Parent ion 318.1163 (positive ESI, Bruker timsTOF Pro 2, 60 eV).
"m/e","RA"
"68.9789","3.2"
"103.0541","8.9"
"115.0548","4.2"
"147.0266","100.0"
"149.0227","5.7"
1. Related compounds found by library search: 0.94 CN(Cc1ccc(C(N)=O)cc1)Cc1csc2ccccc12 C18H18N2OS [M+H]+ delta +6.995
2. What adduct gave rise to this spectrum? [M+H]+
3. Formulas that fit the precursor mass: C17H19NO3S (+1.4 ppm), C12H14F3N5O2 (-3.0 ppm), C13H15N7OS (+9.9 ppm); 49 CHNOPSFCl formulas within 10 ppm
4. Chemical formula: C17H19NO3S
5. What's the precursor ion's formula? C17H20NO3S+
6. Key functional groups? carboxylic acid; amide; benzene ring; thiophene
7. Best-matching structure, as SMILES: CN(Cc1csc2ccccc12)C(=O)C1CCC(C(=O)O)C1
